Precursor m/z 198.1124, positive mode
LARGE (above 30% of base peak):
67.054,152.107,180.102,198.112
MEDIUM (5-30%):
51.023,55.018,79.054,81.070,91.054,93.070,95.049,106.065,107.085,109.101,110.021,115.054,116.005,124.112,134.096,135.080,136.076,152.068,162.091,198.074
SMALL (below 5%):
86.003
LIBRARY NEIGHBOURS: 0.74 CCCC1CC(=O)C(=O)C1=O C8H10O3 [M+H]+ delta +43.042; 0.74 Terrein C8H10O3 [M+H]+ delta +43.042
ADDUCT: [M+H]+
CANDIDATE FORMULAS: C10H15NO3 (-0.4 ppm), C8H17F2NS (+0.7 ppm), C5H16ClN5O (+4.0 ppm)
FORMULA: C10H15NO3
FRAGMENTS: 180.102 C10H14NO2+, 152.107 C9H14NO+, 135.080 C9H11O+, 93.070 C7H9+, 67.054 C5H7+
GROUPS: carboxylic acid, lactam
SMILES: O=C1CC(C(=O)O)C2CCCCC2N1
NAME: 2-oxo-decahydroquinoline-4-carboxylic acid
INSTRUMENT: Orbitrap ID-X, MSn scans merged into one pseudo-MS2
COLLISION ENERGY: stepped or merged NCE 20/30/40/60
